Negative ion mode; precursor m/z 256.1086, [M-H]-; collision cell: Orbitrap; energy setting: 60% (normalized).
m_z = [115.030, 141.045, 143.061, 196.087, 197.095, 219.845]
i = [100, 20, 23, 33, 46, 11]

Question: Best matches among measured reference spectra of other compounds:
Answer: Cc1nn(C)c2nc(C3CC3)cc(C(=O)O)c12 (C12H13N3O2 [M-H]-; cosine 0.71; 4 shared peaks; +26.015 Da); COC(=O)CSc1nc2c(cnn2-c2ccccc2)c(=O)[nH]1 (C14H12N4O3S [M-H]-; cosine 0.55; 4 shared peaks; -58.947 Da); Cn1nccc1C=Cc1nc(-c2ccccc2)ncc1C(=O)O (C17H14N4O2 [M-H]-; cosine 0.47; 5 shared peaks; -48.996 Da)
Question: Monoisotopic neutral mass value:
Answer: 257.1164
Question: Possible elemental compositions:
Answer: C11H19ClF3N (+0.3 ppm), C14H15N3O2 (-2.1 ppm), C6H17ClFN7O (-3.3 ppm), C7H12FN9O (+3.9 ppm); 7 CHNOPSFCl formulas within 5 ppm
Question: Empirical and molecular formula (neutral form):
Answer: C14H15N3O2
Question: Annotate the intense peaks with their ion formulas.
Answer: 197.095 C12H11N3-, 196.087 C12H10N3-
Question: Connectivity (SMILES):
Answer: Cn1nc(C2CC2)c2c(C(=O)O)cc(C3CC3)nc21
